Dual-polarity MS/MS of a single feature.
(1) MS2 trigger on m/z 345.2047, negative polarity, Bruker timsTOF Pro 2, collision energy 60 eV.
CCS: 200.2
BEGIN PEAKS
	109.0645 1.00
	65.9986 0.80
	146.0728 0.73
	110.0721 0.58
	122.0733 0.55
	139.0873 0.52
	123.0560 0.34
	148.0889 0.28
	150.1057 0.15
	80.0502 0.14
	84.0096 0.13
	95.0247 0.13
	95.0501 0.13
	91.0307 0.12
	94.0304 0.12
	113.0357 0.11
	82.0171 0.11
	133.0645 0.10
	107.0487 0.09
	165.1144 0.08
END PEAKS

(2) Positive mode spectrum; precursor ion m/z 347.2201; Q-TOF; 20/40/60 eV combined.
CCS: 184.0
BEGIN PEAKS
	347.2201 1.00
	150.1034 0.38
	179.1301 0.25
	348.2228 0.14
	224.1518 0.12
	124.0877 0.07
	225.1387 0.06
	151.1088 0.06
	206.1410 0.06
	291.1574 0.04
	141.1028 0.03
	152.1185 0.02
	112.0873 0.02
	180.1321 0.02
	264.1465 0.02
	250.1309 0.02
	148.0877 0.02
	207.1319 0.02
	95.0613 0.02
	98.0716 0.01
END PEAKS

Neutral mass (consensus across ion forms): 346.2120 from 345.2047 as [M-H]-; 346.2128 from 347.2201 as [M+H]+
Formula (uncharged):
C17H26N6O2
Main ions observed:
from the [M-H]- precursor, 146.0728 C8H8N3-, 122.0733 C6H8N3-, 110.0721 C5H8N3-, 109.0645 C7H9O-, 65.9986 C3NO-
Elucidated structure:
CCc1nc2n(n1)CC(NCC(=O)Nc1cc(C(C)(C)C)no1)CC2
